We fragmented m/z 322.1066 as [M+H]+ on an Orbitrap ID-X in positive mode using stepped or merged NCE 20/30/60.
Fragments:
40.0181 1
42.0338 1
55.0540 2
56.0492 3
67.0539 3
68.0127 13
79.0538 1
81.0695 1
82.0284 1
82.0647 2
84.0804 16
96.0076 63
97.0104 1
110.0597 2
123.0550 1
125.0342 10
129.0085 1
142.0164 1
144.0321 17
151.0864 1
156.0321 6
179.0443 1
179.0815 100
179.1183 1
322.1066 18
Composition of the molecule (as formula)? C14H16ClN5O2. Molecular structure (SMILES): CN(c1ncc(Cl)cn1)C1CCN(C(=O)c2ccno2)CC1. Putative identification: 5-chloro-N-methyl-N-[1-(1,2-oxazole-5-carbonyl)piperidin-4-yl]pyrimidin-2-amine.
